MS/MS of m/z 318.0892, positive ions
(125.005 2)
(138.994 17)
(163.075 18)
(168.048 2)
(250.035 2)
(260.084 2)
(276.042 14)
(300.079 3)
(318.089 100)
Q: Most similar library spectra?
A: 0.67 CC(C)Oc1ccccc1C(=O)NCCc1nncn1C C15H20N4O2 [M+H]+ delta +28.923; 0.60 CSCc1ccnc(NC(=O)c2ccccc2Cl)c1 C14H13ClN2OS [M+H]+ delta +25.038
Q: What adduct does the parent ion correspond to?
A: [M+H]+
Q: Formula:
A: C17H16ClNO3
Q: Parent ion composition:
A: C17H17ClNO3+
Q: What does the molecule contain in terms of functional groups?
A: amide; benzene ring; aryl chloride
Q: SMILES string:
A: O1COc2cc(NC(=O)c3ccccc3Cl)c(CCC)cc21
Q: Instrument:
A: Orbitrap ID-X
Q: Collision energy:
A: NCE 20%
